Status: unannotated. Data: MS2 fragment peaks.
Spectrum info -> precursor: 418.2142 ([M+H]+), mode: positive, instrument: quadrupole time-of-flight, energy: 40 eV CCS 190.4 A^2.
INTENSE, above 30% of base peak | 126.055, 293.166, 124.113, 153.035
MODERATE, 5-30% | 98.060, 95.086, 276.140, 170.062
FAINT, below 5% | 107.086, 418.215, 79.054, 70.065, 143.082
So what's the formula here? C22H28FN3O4
Translate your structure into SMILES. COc1ccc(F)cc1C(=O)NC1CN(C(=O)CC2CCNC2=O)CCC12CCC2
